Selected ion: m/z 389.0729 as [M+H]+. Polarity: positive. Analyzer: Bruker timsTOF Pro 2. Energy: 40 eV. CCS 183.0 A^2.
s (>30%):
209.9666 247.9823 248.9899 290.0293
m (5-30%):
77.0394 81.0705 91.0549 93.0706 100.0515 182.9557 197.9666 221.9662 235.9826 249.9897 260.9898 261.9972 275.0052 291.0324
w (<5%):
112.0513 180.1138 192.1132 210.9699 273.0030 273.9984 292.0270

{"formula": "C16H17BrN6O", "smiles": "Cn1c(C2C(C3CC3)CCN2c2ncc(Br)cc2C#N)n[nH]c1=O"}
